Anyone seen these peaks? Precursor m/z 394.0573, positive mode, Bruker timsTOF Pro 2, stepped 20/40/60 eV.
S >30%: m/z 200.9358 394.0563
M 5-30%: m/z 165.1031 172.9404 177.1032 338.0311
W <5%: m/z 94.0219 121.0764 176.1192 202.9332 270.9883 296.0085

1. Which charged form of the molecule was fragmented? [M+H]+
2. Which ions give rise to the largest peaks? 338.0311 C14H14BrFN3O+, 296.0085 C13H12BrFNO+, 200.9358 C7H3BrFO+, 172.9404 C6H3BrF+, 121.0764 C7H9N2+
3. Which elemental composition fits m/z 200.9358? C7H3BrFO+
4. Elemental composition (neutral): C17H17BrFN3O2
5. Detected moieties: amide; benzene ring; pyrrolidine; aryl fluoride; aryl bromide
6. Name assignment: rac-(1R,5R)-2-(4-bromo-2-fluorobenzoyl)-1-(5-ethyl-1,3,4-oxadiazol-2-yl)-2-azabicyclo[3.2.0]heptane
7. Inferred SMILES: Brc1ccc(C(=O)N2CCC3CCC32c2nnc(CC)o2)c(F)c1
